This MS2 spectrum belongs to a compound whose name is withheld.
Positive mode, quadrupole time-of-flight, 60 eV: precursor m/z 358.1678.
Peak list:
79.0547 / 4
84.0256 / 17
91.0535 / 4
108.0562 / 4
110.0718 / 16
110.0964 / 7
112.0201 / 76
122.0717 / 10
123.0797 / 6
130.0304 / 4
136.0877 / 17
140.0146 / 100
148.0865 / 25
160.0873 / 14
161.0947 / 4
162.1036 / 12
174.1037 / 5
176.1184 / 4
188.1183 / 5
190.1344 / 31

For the [M+H]+ case the neutral comes to 358.1678 - 1.0073 = 357.1605 Da.
Accurate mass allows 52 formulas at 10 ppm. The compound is C18H20FN5O2 (+1.2 ppm, 11 rings plus double bonds).
Observed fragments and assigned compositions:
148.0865 C8H10N3+, loss of C10H11FN2O2
140.0146 C6H3FNO2+, loss of C12H18N4
112.0201 C5H3FNO+, loss of C13H18N4O
110.0718 C5H8N3+, loss of C13H13FN2O2
84.0256 C4H3FN+, loss of C14H18N4O2
Substructures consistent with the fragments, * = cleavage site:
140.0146 *C(=O)c1cc(F)cnc1O
112.0201 *c1cc(F)cnc1O
110.0718 *c1nc(C2CC2)n[nH]1
Compound: n1[nH]c(C2CN(C(=O)c3cc(F)cnc3O)CC2C2CC2)nc1C1CC1; Formula: C18H20FN5O2
Note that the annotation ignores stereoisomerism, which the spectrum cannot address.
